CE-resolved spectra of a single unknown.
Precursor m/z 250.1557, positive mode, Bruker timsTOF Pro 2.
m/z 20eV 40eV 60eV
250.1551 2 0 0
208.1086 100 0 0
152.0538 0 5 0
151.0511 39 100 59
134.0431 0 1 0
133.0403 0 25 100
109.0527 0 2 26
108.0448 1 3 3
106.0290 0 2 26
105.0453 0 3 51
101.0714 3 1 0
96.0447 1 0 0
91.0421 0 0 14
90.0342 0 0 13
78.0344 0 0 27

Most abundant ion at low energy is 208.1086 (C10H14N3O2+); at high energy it is 133.0403 (C7H5N2O+).
adduct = [M+H]+
fragments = 208.1086 C10H14N3O2+, 151.0511 C7H7N2O2+, 133.0403 C7H5N2O+, 109.0527 C6H7NO+, 106.0290 C6H4NO+, 105.0453 C6H5N2+, 91.0421 C6H5N+, 90.0342 C6H4N+
formula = C13H19N3O2
smiles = CC(C)Oc1ccc(CNC(=O)N2CCC2)cn1
